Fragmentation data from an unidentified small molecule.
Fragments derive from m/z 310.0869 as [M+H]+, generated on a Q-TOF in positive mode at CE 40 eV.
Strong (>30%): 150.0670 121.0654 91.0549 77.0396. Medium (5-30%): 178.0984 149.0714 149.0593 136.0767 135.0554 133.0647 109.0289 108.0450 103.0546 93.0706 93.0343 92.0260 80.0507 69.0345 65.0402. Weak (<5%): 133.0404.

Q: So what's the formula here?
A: C13H15N3O4S
Q: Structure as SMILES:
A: CCOc1cccc(S(=O)(=O)Nc2noc(C3CC3)n2)c1
